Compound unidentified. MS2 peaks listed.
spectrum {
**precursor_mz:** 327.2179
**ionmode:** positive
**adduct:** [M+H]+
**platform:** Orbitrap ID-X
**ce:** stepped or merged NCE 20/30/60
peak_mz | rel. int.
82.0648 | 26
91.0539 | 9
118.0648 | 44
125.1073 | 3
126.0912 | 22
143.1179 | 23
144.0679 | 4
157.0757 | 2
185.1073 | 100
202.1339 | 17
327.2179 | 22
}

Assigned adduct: [M+H]+. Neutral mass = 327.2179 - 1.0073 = 326.2106 Da.
My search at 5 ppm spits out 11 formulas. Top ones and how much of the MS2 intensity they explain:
C19H26N4O -0.1 ppm, 100%
C9H24F2N10O +1.1 ppm, 77%
C16H27FN4O2 -3.6 ppm, 51%
C14H26F4N4 +3.9 ppm, 12%
C12H23FN10 +4.6 ppm, 41%
The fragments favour C19H26N4O (-0.1 ppm; RDBE 9).
The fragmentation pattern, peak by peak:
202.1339 C12H16N3+, loss of C7H11NO
185.1073 C12H13N2+, loss of C7H14N2O
144.0679 C9H8N2+, loss of C10H19N2O
143.1179 C7H15N2O+, loss of C12H12N2
126.0912 C7H12NO+, loss of C12H15N3
125.1073 C7H13N2+, loss of C12H14N2O
91.0539 C7H7+, loss of C12H20N4O
82.0648 C5H8N+, loss of C14H19N3O
Annotated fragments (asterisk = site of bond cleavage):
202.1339 *NC(CC)c1ncc(-c2ccccc2)[nH]1
185.1073 *C(CC)c1ncc(-c2ccccc2)[nH]1
144.0679 *c1ncc(-c2ccccc2)[nH]1
143.1179 *NC(=O)CCC1CCNC1
The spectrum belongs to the C19H26N4O compound CCC(NC(=O)CCC1CCNC1)c1ncc(-c2ccccc2)[nH]1.
